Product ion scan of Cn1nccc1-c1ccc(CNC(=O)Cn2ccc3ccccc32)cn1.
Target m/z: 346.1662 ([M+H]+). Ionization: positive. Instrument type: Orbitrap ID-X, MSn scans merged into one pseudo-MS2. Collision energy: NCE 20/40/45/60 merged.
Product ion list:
s, above 30% of base peak: m/z 172.0868 [C10H10N3+] / 346.1653 [C20H20N5O+]
m, 5-30%: m/z 65.0384 / 89.0384 / 90.0463 / 91.0541 / 117.0571 [C8H7N+] / 118.0649 [C8H8N+] / 130.0649 [C9H8N+] / 143.0602 [C9H7N2+] / 144.0680 [C9H8N2+] / 145.0758 [C9H9N2+] / 171.0790 [C10H9N3+]
w, below 5%: m/z 77.0384 [C6H5+] / 92.0493 [C6H6N+] / 103.0541 / 116.0493 [C8H6N+] / 118.0524 [C7H6N2+] / 170.0712 [C10H8N3+] / 187.0975 [C10H11N4+]
